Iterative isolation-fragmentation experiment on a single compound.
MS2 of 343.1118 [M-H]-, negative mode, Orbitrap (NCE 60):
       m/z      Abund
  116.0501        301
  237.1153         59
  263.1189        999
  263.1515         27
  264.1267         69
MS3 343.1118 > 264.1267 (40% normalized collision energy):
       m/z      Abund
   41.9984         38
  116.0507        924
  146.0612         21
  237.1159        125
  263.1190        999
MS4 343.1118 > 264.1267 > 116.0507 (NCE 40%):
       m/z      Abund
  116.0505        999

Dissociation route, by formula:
C18H19N2O3S- -(CH3O2S)-> C17H16N2O- -(C9H10NO)-> C8H6N-
So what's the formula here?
C18H20N2O3S
SMILES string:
CCc1ccc(NC(=O)c2ccc3c(c2)CCN3S(C)(=O)=O)cc1
